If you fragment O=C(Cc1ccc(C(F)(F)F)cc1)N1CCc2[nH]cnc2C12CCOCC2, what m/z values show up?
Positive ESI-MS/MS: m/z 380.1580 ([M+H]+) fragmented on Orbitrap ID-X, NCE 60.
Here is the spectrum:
over 30%	119.0601 / 147.0915
5 to 30%	81.0444 / 93.0696 / 103.0540 / 115.0540 / 117.0570 / 120.0806 / 130.0650 / 131.0603 / 132.0680 / 132.0806 / 135.0915 / 145.0760 / 159.0414 / 159.0916 / 177.1024
up to 5%	107.0602 / 133.0760 / 164.1182
